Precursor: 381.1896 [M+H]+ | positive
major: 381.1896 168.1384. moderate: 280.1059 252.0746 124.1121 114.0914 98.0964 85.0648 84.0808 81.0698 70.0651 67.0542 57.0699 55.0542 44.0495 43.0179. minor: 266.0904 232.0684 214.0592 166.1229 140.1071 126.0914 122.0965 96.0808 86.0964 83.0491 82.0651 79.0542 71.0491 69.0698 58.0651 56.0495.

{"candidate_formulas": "C19H23F3N4O (-0.2 ppm), C21H27ClF2N2 (-2.0 ppm), C16H30ClFN4OS (+2.7 ppm); 34 CHNOPSFCl formulas within 5 ppm", "formula": "C19H23F3N4O", "fragments": "168.1384 C10H18NO+; 124.1121 C8H14N+; 98.0964 C6H12N+", "smiles": "C1CN(CC2CCCO2)CCC1Nc1nc(C(F)(F)F)nc2ccccc12", "instrument": "Orbitrap ID-X, MSn scans merged into one pseudo-MS2", "collision_energy": "NCE 20/40/45/60 merged"}
